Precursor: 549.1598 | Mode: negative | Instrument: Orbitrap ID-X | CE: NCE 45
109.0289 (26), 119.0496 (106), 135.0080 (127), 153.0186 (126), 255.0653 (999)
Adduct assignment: [M-H]-. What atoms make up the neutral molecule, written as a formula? C26H30O13. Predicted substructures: ketone; phenol; alcohol; glycoside; benzene ring. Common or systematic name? Licraside. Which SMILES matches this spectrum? O=C(C=Cc1ccc(O)cc1)c1ccc(OC2OC(CO)C(O)C(O)C2OC2OCC(O)(CO)C2O)cc1O. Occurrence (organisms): Glycyrrhiza uralensis, Glycyrrhiza inflata and 2 more.
